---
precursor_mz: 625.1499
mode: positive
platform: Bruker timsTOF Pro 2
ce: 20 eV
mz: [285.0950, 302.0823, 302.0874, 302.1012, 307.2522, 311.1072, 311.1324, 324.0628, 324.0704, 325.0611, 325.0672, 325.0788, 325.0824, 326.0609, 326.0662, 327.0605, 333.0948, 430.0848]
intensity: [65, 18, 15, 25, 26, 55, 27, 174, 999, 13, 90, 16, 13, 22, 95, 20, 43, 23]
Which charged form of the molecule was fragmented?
[2M+Na]+
Uncharged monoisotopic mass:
301.0806
Formula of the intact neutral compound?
C13H19NO3S2
Molecular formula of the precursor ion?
C26H38N2NaO6S4+
Calculate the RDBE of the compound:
5
